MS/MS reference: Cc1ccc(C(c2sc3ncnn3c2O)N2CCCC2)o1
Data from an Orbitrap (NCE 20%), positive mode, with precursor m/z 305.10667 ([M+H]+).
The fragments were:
305.10696: 6 "C14H17N4O2S+"
234.03320: 100 "C10H8N3O2S+"
206.03827: 9 "C9H8N3OS+"
72.08048: 55 "C4H10N+"
